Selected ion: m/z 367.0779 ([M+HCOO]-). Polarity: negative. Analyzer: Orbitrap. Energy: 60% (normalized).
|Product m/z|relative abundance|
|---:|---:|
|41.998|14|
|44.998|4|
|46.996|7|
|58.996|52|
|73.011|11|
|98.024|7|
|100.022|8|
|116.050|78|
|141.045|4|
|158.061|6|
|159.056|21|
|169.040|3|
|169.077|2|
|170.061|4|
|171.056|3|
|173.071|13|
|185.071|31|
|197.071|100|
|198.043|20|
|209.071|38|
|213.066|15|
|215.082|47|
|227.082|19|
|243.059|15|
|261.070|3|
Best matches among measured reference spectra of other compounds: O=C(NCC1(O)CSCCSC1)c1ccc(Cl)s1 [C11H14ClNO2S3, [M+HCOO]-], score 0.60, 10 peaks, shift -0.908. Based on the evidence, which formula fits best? C15H18N2O2S2. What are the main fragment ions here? 197.071 C12H9N2O-, 116.050 C8H6N-, 58.996 C2H3S-. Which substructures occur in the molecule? amide, alcohol, thioether, benzene ring, indole. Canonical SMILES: C(=O)(NCC1(O)CSCCSC1)c1cc2ccccc2[nH]1.
